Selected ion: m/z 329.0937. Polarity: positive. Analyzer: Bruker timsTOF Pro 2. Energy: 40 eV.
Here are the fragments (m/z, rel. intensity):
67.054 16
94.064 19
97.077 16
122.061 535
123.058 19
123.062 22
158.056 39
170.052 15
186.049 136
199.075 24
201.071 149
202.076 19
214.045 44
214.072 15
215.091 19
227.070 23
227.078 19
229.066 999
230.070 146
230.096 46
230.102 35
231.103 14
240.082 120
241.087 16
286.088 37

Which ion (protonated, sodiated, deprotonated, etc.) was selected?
[M+H-NH3]+
What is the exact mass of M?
345.1125
State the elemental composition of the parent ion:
C17H14FN2O4+
What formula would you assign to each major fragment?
286.088 C16H13FNO3+, 240.082 C15H11FNO+, 229.066 C14H10FO2+, 201.071 C13H10FO+, 186.049 C12H7FO+
What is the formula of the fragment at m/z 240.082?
C15H11FNO+
What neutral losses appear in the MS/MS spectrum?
CHNO (isocyanic acid) to 286.088
Which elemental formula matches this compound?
C17H16FN3O4
Unsaturation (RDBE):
11
Functional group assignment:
amide, methoxy, benzene ring, aryl fluoride
What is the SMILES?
COc1ccc(-c2ccc(C(=O)NC(C(N)=O)C(N)=O)c(F)c2)cc1
